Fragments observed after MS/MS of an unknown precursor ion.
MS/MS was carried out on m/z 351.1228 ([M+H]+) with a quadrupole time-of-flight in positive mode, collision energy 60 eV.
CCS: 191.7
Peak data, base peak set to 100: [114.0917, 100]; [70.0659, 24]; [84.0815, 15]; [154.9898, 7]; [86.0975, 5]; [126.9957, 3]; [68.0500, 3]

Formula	C16H19ClN4O3
Rdbe	9
Smiles	O=C(Nc1cnn(CCN2CCOCC2)c1)c1ccc(O)c(Cl)c1
